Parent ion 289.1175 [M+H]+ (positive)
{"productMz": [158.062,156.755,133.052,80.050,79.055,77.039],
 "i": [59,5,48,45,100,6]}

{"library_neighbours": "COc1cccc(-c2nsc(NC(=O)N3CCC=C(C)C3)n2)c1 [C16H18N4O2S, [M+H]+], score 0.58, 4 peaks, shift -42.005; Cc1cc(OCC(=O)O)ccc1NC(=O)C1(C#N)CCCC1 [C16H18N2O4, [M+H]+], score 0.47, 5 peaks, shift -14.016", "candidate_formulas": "C9H17N6O3P (+0.9 ppm), C15H16N2O4 (-2.7 ppm), C13H15F3N2O2 (+5.8 ppm), C8H16ClF3N6 (+8.7 ppm); 37 CHNOPSFCl formulas within 10 ppm", "formula": "C15H16N2O4", "fragments": "80.050 C5H6N+; 79.055 C6H7+; 77.039 C6H5+", "diagnostic_ions": "77.039 = phenyl", "smiles": "c1cc(C)c(NC(=O)C2(C#N)CCOCC2)cc1C(=O)O", "instrument": "Bruker timsTOF Pro 2", "collision_energy": "60 eV", "ccs": "166.9"}
